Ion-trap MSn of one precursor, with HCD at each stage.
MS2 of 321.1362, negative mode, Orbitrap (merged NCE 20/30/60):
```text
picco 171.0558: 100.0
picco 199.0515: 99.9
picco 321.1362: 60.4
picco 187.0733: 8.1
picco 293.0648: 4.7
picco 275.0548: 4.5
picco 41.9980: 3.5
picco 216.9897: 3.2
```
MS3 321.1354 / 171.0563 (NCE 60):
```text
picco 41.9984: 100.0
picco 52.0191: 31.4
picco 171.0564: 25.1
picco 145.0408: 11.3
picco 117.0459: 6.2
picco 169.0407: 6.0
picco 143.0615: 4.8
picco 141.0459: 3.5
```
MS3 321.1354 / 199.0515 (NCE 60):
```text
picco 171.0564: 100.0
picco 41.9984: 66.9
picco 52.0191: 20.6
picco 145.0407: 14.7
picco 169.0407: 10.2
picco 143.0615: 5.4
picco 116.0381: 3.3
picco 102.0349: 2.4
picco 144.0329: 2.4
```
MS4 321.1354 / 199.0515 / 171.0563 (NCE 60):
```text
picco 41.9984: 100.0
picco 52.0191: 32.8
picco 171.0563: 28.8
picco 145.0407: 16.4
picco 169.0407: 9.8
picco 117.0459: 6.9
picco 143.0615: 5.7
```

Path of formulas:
C18H17N4O2-, minus C8H10N2O gives C10H7N2O-
C18H17N4O2-, minus C7H10N2 gives C11H7N2O2-, minus CO gives C10H7N2O-
- So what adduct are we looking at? [M-H]-
- Anyone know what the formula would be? C18H18N4O2
- Identity: N-methyl-3-(4-oxo-3,4-dihydroquinazolin-2-yl)-N-[(pyridin-2-yl)methyl]propanamide
- Annotated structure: CN(Cc1ccccn1)C(=O)CCc1nc2ccccc2c(=O)[nH]1
